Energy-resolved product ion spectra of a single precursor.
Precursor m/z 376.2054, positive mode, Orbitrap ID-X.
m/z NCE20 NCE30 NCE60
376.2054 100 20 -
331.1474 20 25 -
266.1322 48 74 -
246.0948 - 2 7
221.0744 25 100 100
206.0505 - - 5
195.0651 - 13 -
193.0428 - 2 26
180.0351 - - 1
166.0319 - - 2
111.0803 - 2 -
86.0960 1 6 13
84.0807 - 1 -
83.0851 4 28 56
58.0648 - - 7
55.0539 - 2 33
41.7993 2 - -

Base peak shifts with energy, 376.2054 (C20H30N3O2S+) first, then 221.0744 (C11H13N2OS+) at the top of the ramp.
ADDUCT	[M+H]+
FRAGMENTS	331.1474 C18H23N2O2S+; 266.1322 C13H20N3OS+; 221.0744 C11H13N2OS+; 193.0428 C9H9N2OS+; 86.0960 C5H12N+; 83.0851 C6H11+; 55.0539 C4H7+
FORMULA	C20H29N3O2S
SMILES	c1(OC)ccc2sc(N(CCCN(C)C)C(=O)C3CCCCC3)nc2c1
